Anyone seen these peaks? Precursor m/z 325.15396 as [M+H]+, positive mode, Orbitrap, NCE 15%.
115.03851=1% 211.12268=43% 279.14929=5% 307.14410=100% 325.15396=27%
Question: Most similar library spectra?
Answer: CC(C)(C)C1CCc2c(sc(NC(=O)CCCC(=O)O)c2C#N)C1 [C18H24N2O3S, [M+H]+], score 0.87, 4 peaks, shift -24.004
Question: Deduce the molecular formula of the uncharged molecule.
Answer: C19H20N2O3
Question: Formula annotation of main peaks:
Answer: 307.14410 C19H19N2O2+, 279.14929 C18H19N2O+, 211.12268 C14H15N2+
Question: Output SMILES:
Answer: CCn1c2ccccc2c2cc(NC(=O)CCCC(=O)O)ccc21
